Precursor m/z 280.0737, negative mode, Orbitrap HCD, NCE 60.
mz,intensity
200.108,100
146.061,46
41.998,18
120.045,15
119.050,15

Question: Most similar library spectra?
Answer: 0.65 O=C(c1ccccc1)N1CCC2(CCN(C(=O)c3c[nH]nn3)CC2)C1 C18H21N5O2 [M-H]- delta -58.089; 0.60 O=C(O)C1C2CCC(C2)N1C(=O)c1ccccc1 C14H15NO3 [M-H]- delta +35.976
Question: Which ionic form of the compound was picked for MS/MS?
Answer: [M+Cl]-
Question: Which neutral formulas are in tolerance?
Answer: C9H16ClN5O (-0.2 ppm), C12H17F2NS (-2.8 ppm), C14H15NO3 (-3.6 ppm); 7 CHNOPSFCl formulas within 5 ppm
Question: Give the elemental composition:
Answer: C14H15NO3
Question: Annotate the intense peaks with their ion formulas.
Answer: 200.108 C13H14NO-, 146.061 C9H8NO-, 120.045 C7H6NO-, 41.998 CNO-
Question: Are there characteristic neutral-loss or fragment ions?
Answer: 41.998 = cyanate
Question: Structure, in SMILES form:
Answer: O=C(O)c1cccc(C(=O)NC2CC=CCC2)c1
